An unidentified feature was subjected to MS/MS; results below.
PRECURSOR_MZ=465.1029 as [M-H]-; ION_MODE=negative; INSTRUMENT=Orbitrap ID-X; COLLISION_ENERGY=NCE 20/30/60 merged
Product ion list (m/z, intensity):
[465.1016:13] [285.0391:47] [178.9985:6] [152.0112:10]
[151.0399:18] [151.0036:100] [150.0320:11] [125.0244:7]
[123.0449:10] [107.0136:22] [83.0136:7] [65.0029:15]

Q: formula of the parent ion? C21H21O12-. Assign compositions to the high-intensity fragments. 285.0391 C15H9O6-; 151.0399 C8H7O3-; 151.0036 C7H3O4-; 107.0136 C6H3O2-; 65.0029 C4HO-. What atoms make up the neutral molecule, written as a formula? C21H22O12. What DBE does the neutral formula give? 11. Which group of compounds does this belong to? Flavonoids / Flavonoid glycosides. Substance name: Taxifolin-3-glucoside. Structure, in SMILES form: Oc1ccc(C2Oc3cc(O)cc(O)c3C(=O)C2OC2OC(CO)C(O)C(O)C2O)cc1O. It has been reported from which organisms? Tamarix senegalensis, Tamarix nilotica, among others.
